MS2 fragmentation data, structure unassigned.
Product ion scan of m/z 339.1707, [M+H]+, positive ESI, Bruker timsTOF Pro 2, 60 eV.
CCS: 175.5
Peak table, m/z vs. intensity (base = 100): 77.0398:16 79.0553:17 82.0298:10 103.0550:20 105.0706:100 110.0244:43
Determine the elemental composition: C20H22N2O3. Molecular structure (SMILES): c1cccc(CCN(C)C(=O)CN2C(=O)C3C4C=CC(C4)C3C2=O)c1.
